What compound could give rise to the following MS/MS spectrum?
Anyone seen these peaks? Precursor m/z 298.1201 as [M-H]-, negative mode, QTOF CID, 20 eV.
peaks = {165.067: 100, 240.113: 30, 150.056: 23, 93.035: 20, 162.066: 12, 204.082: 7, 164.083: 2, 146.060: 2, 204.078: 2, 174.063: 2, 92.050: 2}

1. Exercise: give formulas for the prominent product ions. 162.066 C8H8N3O-, 150.056 C8H8NO2-, 93.035 C6H5O-
2. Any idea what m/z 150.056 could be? C8H8NO2-
3. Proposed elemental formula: C16H17N3O3
4. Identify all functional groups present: amide; benzene ring; pyridine
5. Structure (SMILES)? O=C(CNC(=O)COc1ccccc1)NCc1cccnc1
6. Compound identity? 2-phenoxy-N-({[(pyridin-3-yl)methyl]carbamoyl}methyl)acetamide
